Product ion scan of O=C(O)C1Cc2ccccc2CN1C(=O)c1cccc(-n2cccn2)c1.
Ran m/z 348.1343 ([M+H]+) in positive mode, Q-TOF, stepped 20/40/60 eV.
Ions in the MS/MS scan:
m/z;RelativeIntensity
171.0559;100
143.0610;53
116.0501;24
132.0813;14
142.0531;8
117.0472;8
302.1295;7
348.1353;5
89.0394;4
130.0657;3
189.0661;2
Ion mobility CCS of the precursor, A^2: 178.2
